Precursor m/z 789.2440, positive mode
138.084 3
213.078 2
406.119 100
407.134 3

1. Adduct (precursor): [2M+Na]+
2. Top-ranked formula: C20H18FN3O4
3. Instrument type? Bruker timsTOF Pro 2
4. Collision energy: 60 eV
5. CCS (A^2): 258.9
